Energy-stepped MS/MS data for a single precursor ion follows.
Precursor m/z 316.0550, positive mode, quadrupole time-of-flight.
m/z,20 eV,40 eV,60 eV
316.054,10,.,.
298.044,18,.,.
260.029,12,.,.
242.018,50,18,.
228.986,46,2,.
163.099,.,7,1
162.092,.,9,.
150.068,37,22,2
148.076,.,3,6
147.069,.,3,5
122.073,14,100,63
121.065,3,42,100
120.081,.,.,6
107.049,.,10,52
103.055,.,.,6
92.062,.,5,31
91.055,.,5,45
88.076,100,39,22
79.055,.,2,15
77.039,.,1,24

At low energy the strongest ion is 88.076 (C4H10NO+), but at high energy 121.065 (C8H9O+) outgrows it.
{"adduct": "[M+H]+", "formula": "C13H18BrNO3", "smiles": "CCC(=O)N(C)C(CO)c1cc(OC)ccc1Br"}
